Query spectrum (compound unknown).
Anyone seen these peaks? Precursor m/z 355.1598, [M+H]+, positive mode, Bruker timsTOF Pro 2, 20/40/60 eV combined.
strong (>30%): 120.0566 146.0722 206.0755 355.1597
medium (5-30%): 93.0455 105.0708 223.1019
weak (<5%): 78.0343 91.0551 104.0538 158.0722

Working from [M+H]+: M = 355.1598 - 1.0073 = 354.1525 Da.
Elemental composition C19H22N4OS (+3.1 ppm, RDBE 11), picked from 68 formulas within 10 ppm.
Major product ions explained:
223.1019 C10H15N4S+, loss of C9H8O
206.0755 C10H12N3S+, loss of C9H11NO
146.0722 C8H8N3+, loss of C11H15NOS
120.0566 C6H6N3+, loss of C13H17NOS
105.0708 C8H9+, loss of C11H14N4OS
Final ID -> CSCCC(NC(=O)CCc1ccccc1)c1nnc2ccccn12 | C19H22N4OS
